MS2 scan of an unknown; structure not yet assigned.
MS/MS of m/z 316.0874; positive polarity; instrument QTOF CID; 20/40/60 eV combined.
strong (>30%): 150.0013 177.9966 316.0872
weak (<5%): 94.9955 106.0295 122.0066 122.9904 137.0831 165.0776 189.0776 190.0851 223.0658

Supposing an [M+H]+ ion, M works out to 316.0874 - 1.0073 = 315.0801 Da.
Taking C14H13N5O2S from the 58 candidates at 10 ppm (+3.6 ppm error, RDBE 11).
How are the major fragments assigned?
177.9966 C8H4NO2S+, loss of C6H10N4
150.0013 C7H4NOS+, loss of C7H10N4O
122.0066 C6H4NS+, loss of C8H10N4O2
Hence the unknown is C1Cn2c(C)nnc2CN1C(=O)c1cnc(-c2ccco2)s1, corresponding to C14H13N5O2S.
